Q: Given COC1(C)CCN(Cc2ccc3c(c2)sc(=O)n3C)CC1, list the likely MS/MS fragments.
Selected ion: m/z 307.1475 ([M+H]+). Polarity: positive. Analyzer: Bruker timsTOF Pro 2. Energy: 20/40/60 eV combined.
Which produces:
(178.0334 100),(150.0378 34),(149.0302 28),(307.1478 10),(148.0219 2)
